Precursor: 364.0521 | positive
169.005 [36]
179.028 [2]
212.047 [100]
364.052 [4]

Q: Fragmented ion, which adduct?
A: [M+H]+
Q: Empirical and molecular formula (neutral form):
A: C16H14ClN3O3S
Q: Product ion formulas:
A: 212.047 C10H11ClNO2+; 169.005 C8H6ClO2+
Q: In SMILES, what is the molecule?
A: COc1cc(Cl)ccc1C(=O)NCCn1cnc2ccsc2c1=O
Q: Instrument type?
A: Orbitrap ID-X
Q: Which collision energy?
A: NCE 20%
